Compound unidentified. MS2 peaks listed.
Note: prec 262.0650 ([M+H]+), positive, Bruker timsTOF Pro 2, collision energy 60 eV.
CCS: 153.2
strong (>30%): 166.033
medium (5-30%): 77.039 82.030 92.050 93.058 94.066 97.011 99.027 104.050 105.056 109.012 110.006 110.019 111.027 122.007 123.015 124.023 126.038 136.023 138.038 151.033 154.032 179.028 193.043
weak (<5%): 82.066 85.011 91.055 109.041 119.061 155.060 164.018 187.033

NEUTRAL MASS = 261.0572
PRECURSOR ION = C12H12N3O2S+
FRAGMENTS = 193.043 C9H9N2OS+, 179.028 C8H7N2OS+, 164.018 C8H6NOS+, 151.033 C7H7N2S+, 82.030 C4H4NO+
FORMULA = C12H11N3O2S
RDBE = 9
GROUPS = thiophene; pyrimidine
SMILES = Cc1sc2nc(Cc3ccon3)[nH]c(=O)c2c1C
NAME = 5,6-dimethyl-2-[(1,2-oxazol-3-yl)methyl]-3H,4H-thieno[2,3-d]pyrimidin-4-one
